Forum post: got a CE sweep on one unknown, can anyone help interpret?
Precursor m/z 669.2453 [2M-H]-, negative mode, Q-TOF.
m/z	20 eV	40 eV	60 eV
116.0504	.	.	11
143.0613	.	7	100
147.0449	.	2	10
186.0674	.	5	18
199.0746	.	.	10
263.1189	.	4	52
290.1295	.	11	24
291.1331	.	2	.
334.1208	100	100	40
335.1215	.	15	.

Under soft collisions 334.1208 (C19H16N3O3-) leads; under hard collisions 143.0613 (C9H7N2-) leads.
Molecular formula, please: C19H17N3O3
Please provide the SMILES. O=C(NC(Cc1ccccc1)C(=O)O)c1cnn(-c2ccccc2)c1
